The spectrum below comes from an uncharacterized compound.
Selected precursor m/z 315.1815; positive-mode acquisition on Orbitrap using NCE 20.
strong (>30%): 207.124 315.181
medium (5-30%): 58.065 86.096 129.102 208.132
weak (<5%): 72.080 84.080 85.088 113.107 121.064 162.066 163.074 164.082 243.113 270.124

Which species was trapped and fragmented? [M+H]+. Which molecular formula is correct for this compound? C17H22N4O2. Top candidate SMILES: Cc1ccc(OCc2nc(C#N)c(NCCCN(C)C)o2)cc1.
